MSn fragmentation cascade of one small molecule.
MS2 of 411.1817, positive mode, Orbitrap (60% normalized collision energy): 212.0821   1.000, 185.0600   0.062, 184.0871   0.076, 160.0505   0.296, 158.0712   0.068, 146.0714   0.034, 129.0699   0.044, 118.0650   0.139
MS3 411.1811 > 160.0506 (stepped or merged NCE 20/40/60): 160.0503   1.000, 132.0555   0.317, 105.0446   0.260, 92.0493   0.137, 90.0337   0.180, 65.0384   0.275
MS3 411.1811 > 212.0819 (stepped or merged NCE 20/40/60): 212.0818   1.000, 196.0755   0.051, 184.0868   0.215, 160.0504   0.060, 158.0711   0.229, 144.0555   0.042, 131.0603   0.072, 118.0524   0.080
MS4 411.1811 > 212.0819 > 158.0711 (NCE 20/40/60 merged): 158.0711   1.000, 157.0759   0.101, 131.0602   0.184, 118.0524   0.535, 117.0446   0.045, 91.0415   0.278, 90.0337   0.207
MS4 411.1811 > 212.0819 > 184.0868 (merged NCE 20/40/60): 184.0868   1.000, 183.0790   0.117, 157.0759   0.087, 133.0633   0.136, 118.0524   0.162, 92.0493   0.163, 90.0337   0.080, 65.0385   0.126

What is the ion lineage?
C25H23N4O2+ -(C13H13NO)-> C12H10N3O+ -(C3H2O)-> C9H8N3+
C25H23N4O2+ -(C13H13NO)-> C12H10N3O+ -(CO)-> C11H10N3+
What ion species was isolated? [M+H]+. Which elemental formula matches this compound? C25H22N4O2. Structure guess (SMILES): COc1ccccc1C1C(C(=O)Nc2ccccc2)=C(C)Nc2nc3ccccc3n21.
